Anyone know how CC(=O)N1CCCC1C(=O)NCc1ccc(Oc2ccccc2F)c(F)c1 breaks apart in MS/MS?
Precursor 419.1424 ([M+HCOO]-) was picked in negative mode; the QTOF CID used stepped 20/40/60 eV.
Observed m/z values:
95.029:4[C6H4F-] 111.031:12 165.036:3 185.042:5 205.046:16 205.051:38 331.126:100[C18H17F2N2O2-] 373.139:34[C20H19F2N2O3-]
